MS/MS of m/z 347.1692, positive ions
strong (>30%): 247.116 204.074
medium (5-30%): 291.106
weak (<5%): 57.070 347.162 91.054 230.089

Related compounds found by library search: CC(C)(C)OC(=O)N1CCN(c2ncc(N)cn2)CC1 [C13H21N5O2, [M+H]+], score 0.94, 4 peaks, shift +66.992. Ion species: [M+H]+. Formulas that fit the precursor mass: C10H27FN6O2S2 (-0.5 ppm), C15H21F3N4O2 (+0.8 ppm), C18H23FN4S (-2.4 ppm), C16H26O8 (-2.4 ppm), C18H20F2N4O (+4.1 ppm); 29 CHNOPSFCl formulas within 5 ppm. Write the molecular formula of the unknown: C15H21F3N4O2. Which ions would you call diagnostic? 57.070 = butyl cation. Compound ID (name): tert-butyl 4-[4-methyl-6-(trifluoromethyl)pyrimidin-2-yl]piperazine-1-carboxylate. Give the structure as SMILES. Cc1cc(C(F)(F)F)nc(N2CCN(C(=O)OC(C)(C)C)CC2)n1. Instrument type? Orbitrap ID-X. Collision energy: NCE 30.
